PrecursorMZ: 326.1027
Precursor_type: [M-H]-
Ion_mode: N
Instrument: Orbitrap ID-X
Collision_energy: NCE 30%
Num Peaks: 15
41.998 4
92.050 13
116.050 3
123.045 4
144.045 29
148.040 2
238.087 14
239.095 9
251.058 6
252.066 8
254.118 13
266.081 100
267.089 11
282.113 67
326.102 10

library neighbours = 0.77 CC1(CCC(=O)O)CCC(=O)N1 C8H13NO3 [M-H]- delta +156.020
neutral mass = 327.1107
formula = C18H17NO5
diagnostic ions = 41.998 = cyanate
rdbe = 11
class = Cinnamic acids and derivatives / Cinnamic acid amides
smiles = COc1ccc(C=CC(=O)Nc2ccccc2C(=O)O)cc1OC
name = tranilast
